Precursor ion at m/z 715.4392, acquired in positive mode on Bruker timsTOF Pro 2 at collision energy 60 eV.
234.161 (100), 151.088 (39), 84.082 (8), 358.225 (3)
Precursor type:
[2M+H]+
Which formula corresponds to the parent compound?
C19H27N5O2
Which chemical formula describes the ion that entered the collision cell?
C38H55N10O4+
Determine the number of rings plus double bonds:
9
What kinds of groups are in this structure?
amide; piperidine; pyrazole
Best-matching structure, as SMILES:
CC(C)(C)c1cc(C(=O)N2CCCCC2c2nnc(C3CCC3)o2)[nH]n1
Compound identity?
1-(3-tert-butyl-1H-pyrazole-5-carbonyl)-2-(5-cyclobutyl-1,3,4-oxadiazol-2-yl)piperidine
